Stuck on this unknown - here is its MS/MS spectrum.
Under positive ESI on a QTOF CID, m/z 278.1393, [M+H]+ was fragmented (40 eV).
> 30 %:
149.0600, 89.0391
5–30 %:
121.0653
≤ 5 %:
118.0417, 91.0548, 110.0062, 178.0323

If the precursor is [M+H]+, then M = 278.1393 - 1.0073 = 277.1320 Da.
10 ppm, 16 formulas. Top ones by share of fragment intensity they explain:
C8H19N7O2S -0.3 ppm, 58%
C15H19NO4 +2.2 ppm, 99%
C13H16FN5O -6.7 ppm, 99%
C8H16FN7O3 +7.8 ppm, 59%
C6H18F3N7S +8.6 ppm, 97%
Fragment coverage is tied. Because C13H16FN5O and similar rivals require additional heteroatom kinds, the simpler C15H19NO4 is chosen (+2.2 ppm; RDBE 7).
Interpretation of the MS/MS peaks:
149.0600 C9H9O2+, loss of C6H11NO2
121.0653 C8H9O+, loss of C7H11NO3
89.0391 C7H5+, loss of C8H15NO4
Which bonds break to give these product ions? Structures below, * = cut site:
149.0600 *C(=O)c1ccc(COC)cc1
121.0653 *c1ccc(COC)cc1
89.0391 *Cc1ccc(*)cc1
Confirmed: COCc1ccc(C(=O)N2CCCC(C(=O)O)C2)cc1 (C15H19NO4).
